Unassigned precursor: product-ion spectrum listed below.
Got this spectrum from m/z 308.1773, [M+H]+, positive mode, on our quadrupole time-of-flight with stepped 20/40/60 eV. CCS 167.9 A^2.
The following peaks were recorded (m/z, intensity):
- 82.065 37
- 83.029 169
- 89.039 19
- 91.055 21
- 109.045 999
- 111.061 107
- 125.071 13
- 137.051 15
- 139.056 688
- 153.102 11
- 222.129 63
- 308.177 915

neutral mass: 307.1696
fragments: 139.056 C8H8FO+; 109.045 C7H6F+; 83.029 C5H4F+
diagnostic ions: 109.045 = fluorobenzyl; 91.055 = benzyl/tropylium
formula: C16H22FN3O2
groups: methoxy; tertiary amine; urea; benzene ring; piperidine; aryl fluoride
smiles: COc1ccc(F)cc1CN1CCC(N2CCNC2=O)CC1
